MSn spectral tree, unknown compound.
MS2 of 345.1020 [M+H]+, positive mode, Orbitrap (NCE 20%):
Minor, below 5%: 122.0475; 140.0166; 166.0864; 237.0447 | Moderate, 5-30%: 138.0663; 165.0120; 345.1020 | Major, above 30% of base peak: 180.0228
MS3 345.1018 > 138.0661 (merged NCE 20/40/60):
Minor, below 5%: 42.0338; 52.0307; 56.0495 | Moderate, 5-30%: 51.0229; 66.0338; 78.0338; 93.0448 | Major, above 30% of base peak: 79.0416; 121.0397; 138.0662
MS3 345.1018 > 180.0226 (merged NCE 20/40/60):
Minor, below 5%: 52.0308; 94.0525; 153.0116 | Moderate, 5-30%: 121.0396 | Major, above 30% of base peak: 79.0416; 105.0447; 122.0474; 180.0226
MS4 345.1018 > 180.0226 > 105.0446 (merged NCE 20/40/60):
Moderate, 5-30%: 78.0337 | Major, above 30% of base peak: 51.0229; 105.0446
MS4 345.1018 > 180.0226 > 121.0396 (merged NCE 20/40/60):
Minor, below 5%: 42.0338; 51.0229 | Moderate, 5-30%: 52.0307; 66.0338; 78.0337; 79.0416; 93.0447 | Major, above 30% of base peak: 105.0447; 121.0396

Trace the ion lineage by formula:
C16H17N4O3S+ -(C10H9NO2S)-> C6H8N3O+
C16H17N4O3S+ -(C9H11NO2)-> C7H6N3OS+ -(CHNOS)-> C6H5N2+
C16H17N4O3S+ -(C9H11NO2)-> C7H6N3OS+ -(CHNS)-> C6H5N2O+
{"formula": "C16H16N4O3S", "smiles": "Cc1cccc(OCC(=O)NC(=S)NNC(=O)c2ccncc2)c1", "name": "N-[(2-isonicotinoylhydrazino)carbothioyl]-2-(3-methylphenoxy)acetamide"}
